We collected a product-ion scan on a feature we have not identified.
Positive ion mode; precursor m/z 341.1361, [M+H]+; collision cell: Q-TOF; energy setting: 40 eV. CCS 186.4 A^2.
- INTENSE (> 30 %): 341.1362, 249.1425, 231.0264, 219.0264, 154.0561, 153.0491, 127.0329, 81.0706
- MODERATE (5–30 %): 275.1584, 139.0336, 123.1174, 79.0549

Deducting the [M+H]+ adduct from the precursor gives 341.1361 - 1.0073 = 340.1288 Da.
Neutral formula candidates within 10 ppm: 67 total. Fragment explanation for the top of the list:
C16H24N2O2S2 +2.7 ppm, 65%
C15H26ClFO3S +3.8 ppm, 59%
C14H26FO4PS +4.3 ppm, 59%
The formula C16H24N2O2S2 best accounts for the observed fragments, at +2.7 ppm and RDBE 6.
Major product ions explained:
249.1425 C14H21N2S+, loss of C2H4O2S
154.0561 C7H10N2S+, loss of C9H15O2S
153.0491 C7H9N2S+, loss of C9H16O2S
127.0329 C5H7N2S+, loss of C11H18O2S
81.0706 C6H9+, loss of C10H16N2O2S2
Correct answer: O=S1(=O)CCC(c2csc(NCC3CCC4(CC3)CC4)n2)C1 with formula C16H24N2O2S2
